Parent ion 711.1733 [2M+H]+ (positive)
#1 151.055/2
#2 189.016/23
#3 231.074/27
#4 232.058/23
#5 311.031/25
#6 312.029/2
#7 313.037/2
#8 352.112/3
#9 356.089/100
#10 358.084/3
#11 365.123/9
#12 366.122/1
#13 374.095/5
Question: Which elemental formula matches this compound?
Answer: C12H16F3N3O4S
Question: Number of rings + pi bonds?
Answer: 5
Question: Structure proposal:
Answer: CN(C)S(=O)(=O)NCCNC(=O)c1ccc(OC(F)(F)F)cc1
Question: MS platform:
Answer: Bruker timsTOF Pro 2
Question: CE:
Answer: 40 eV
Question: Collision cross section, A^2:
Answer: 241.9
